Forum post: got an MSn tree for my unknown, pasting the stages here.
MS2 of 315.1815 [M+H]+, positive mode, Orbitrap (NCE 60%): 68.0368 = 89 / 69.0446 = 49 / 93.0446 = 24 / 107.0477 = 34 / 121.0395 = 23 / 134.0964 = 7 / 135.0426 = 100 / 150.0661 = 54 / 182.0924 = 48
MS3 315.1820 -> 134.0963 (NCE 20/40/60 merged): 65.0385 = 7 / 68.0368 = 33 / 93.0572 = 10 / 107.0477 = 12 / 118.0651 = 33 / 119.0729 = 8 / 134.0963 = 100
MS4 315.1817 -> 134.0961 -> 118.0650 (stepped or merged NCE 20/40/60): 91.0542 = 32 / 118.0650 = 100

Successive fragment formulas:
C17H23N4O2+ -(C8H11N3O2)-> C9H12N+ -(CH4)-> C8H8N+
{"formula": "C17H22N4O2", "smiles": "COCc1nc(OC)cc(N2CC(C)(C)C2c2cccnc2)n1"}
